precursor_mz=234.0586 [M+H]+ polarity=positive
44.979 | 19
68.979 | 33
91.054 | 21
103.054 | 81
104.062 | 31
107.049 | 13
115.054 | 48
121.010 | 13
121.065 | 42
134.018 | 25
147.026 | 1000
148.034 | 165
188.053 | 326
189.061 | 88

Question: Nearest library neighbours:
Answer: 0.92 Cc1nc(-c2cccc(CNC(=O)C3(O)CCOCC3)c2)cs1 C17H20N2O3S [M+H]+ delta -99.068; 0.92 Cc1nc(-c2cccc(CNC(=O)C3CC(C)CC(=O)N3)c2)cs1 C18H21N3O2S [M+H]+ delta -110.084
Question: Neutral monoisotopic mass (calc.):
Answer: 233.0510
Question: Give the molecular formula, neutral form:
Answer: C12H11NO2S
Question: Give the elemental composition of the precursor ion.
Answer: C12H12NO2S+
Question: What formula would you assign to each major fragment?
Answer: 189.061 C11H11NS+, 188.053 C11H10NS+, 121.065 C8H9O+, 103.054 C8H7+, 68.979 C3HS+
Question: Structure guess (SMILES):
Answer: Cc1nc(-c2ccc(CC(=O)O)cc2)cs1
Question: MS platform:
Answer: Orbitrap ID-X
Question: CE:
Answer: NCE 60%
